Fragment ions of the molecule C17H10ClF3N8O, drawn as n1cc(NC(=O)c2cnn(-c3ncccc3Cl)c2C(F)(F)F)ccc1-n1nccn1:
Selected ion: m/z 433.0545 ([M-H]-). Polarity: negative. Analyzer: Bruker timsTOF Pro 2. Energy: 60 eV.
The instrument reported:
(91.0296, 62)
(127.0063, 100)
(140.0249, 56)
(160.0627, 27)
(170.0156, 65)
(205.9924, 99)
(210.0284, 75)
(236.0077, 84)
